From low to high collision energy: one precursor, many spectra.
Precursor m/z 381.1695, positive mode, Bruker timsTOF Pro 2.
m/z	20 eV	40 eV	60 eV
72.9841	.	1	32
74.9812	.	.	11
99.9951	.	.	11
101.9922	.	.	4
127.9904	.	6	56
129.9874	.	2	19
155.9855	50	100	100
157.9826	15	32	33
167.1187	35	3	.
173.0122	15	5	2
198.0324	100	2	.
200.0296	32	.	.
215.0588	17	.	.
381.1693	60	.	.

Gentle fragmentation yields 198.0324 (C9H9ClNO2+) as the main ion, while stronger fragmentation makes 155.9855 (C6H3ClNO2+) the main ion.
1. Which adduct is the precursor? [M+H]+
2. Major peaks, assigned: 215.0588 C9H12ClN2O2+; 198.0324 C9H9ClNO2+; 173.0122 C6H6ClN2O2+; 167.1187 C9H15N2O+; 155.9855 C6H3ClNO2+; 127.9904 C5H3ClNO+; 99.9951 C4H3ClN+
3. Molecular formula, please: C18H25ClN4O3
4. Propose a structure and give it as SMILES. CC(C)Oc1ncc(C(=O)NC(C)(C)c2noc(C(C)(C)C)n2)cc1Cl
5. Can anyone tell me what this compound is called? N-[2-(5-tert-butyl-1,2,4-oxadiazol-3-yl)propan-2-yl]-5-chloro-6-(propan-2-yloxy)pyridine-3-carboxamide
